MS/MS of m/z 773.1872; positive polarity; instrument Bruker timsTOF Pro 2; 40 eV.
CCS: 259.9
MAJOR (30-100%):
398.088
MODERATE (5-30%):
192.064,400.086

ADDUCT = [2M+Na]+
NEUTRAL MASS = 375.0986
FORMULA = C18H18ClN3O4
